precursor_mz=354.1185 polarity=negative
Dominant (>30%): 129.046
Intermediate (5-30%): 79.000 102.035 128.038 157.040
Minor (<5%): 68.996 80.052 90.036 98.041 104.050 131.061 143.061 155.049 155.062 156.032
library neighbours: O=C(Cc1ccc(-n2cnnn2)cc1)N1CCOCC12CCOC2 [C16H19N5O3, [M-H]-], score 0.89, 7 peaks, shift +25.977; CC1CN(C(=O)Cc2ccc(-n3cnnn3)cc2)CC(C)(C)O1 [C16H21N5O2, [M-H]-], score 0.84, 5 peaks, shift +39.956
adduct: [M-H]-
formula: C15H16F3N5O2
smiles: CC1C(C(F)(F)F)OCCN1C(=O)Cc1ccc(-n2cnnn2)cc1
instrument: Bruker timsTOF Pro 2
collision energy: 60 eV
ccs: 182.2
